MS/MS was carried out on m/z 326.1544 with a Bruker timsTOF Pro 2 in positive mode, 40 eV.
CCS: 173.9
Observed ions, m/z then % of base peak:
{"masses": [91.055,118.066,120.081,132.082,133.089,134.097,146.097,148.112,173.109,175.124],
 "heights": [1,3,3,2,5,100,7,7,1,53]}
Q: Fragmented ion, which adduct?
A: [M+H]+
Q: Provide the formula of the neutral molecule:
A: C15H23N3O3S
Q: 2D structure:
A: Cc1cccc(N2CCN(S(=O)(=O)N3CCOCC3)CC2)c1
Q: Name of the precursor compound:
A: 4-{[4-(3-methylphenyl)piperazin-1-yl]sulfonyl}morpholine
